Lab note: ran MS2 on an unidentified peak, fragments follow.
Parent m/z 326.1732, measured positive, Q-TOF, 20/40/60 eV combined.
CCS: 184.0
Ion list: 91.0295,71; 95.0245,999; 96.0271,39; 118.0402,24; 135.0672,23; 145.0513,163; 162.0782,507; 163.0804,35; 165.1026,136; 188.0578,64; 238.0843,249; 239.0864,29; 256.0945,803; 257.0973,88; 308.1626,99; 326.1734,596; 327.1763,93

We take [M+H]+, so the intact neutral weighs 326.1732 - 1.0073 = 325.1659 Da.
The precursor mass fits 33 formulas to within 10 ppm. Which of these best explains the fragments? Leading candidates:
C16H19N7O +2.5 ppm, 92%
C14H24N5O2P -2.6 ppm, 66%
C15H23N3O5 +6.6 ppm, 84%
Highest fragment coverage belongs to C16H19N7O, which deviates by +2.5 ppm and has RDBE 11.
Fragment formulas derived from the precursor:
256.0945 C11H10N7O+, loss of C5H10
238.0843 C11H8N7+, loss of C5H12O
162.0782 C7H8N5+, loss of C9H12N2O
145.0513 C7H5N4+, loss of C9H15N3O
95.0245 C4H3N2O+, loss of C12H17N5
Give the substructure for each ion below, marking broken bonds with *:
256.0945 *n1nccc1C(=O)Nc1ccc(-n2cncn2)cn1
162.0782 *Nc1ccc(-n2cncn2)cn1
145.0513 *c1ccc(-n2cncn2)cn1
95.0245 *C(=O)c1ccnn1*
Spectrum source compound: CCC(CC)n1nccc1C(=O)Nc1ccc(-n2cncn2)cn1, C16H19N7O.
